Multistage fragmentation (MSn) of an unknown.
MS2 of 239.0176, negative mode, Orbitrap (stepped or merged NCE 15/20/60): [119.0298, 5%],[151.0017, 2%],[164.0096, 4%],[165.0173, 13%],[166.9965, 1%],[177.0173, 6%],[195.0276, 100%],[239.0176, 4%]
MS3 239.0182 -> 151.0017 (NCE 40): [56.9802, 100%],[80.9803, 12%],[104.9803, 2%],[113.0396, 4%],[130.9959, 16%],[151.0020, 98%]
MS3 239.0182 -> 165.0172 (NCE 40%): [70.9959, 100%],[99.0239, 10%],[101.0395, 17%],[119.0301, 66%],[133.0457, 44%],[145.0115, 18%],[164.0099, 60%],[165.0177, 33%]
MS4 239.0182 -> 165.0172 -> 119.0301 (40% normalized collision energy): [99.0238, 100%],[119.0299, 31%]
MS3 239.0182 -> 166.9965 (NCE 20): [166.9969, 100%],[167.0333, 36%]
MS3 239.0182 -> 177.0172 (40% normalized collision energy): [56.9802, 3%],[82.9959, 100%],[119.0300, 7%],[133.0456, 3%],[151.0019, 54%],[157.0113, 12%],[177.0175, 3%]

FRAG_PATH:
C11H8FO3S- -(C3H4O3)-> C8H4FS-
C11H8FO3S- -(C2H2O3)-> C9H6FS- -(CH2S)-> C8H4F-
C11H8FO3S- -(FH5O3)-> C11H3S-
C11H8FO3S- -(CH2O3)-> C10H6FS-
1. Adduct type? [M-H]-
2. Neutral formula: C11H9FO3S
3. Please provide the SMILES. c1(C(=O)O)sc2cccc(F)c2c1COC
